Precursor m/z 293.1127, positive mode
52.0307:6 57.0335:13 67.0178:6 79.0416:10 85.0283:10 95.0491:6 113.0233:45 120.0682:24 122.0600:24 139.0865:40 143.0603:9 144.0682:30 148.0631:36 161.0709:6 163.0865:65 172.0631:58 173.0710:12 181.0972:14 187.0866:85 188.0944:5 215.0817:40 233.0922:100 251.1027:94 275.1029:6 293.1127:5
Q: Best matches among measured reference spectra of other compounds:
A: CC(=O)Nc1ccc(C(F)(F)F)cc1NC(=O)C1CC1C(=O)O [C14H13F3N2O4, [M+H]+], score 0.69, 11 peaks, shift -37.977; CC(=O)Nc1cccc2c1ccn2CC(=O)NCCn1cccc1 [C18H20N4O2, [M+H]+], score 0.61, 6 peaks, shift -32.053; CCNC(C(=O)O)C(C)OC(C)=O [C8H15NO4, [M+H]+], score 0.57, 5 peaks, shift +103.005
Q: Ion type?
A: [M+H]+
Q: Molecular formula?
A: C14H16N2O5
Q: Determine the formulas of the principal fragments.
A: 251.1027 C12H15N2O4+, 233.0922 C12H13N2O3+, 187.0866 C11H11N2O+, 172.0631 C10H8N2O+, 163.0865 C9H11N2O+
Q: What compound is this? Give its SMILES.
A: COc1ccc(NC(C)=O)c(NC(=O)C2CC2C(=O)O)c1
Q: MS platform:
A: Orbitrap ID-X, MSn scans merged into one pseudo-MS2
Q: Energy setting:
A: stepped or merged NCE 15/20/40/60
